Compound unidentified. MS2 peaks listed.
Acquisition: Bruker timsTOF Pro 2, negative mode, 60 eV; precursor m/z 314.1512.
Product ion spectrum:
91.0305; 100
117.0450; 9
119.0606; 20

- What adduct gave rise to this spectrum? [M-H]-
- Which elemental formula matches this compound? C17H21N3O3
- Putative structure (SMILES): O=C(O)C12CCCCC1CN(C(=O)c1ccnc(C3CC3)n1)C2
